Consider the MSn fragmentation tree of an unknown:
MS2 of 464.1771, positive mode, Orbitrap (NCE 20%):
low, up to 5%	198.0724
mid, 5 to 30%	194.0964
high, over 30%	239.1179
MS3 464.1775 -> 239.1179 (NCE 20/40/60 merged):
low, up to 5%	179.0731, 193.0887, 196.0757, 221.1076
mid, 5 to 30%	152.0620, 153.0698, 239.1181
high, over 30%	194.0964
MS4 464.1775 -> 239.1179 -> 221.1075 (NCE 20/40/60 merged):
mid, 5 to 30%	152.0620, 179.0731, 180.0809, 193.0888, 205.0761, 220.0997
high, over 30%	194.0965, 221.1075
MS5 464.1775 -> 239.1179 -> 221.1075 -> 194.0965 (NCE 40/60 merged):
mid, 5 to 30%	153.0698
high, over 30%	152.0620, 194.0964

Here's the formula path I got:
C26H24F2N3O3+ -(C11H9F2NO2)-> C15H15N2O+ -(H2O)-> C15H13N2+ -(CHN)-> C14H12N+
{"adduct": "[M+H]+", "formula": "C26H23F2N3O3", "smiles": "CC(NC(=O)Cc1cc(F)cc(F)c1)C(=O)NC1C(=O)N(C)c2ccccc2-c2ccccc21"}
